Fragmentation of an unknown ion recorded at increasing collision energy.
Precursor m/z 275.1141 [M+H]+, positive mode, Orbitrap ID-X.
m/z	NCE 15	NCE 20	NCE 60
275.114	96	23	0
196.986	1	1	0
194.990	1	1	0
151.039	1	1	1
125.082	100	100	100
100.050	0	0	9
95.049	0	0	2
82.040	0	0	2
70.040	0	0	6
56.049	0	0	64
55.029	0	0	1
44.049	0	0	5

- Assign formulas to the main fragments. 125.082 C5H9N4+, 56.049 C3H6N+
- Provide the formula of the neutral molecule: C13H14N4O3
- 2D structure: COc1ccc(O)c(C(=O)N2CCn3cnnc3C2)c1
